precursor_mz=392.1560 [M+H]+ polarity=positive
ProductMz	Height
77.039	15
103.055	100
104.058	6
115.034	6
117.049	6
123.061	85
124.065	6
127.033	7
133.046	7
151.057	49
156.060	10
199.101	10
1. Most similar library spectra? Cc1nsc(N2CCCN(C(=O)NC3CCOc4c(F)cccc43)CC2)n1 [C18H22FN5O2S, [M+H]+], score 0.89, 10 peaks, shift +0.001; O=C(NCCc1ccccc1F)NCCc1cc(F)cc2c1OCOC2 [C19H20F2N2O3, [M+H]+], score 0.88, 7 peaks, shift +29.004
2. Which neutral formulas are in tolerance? C18H22FN5O2S (+2.3 ppm), C13H22F5N5OS (+5.6 ppm), C23H22FN3S (-8.0 ppm); 110 CHNOPSFCl formulas within 10 ppm
3. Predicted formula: C18H22FN5O2S
4. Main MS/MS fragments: 199.101 C8H15N4S+; 123.061 C8H8F+; 77.039 C6H5+
5. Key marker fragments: 77.039 = phenyl
6. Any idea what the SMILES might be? CCc1nsc(N2CCN(C(=O)NC3CCOc4ccc(F)cc43)CC2)n1
7. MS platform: Bruker timsTOF Pro 2
8. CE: 60 eV
9. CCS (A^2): 185.0
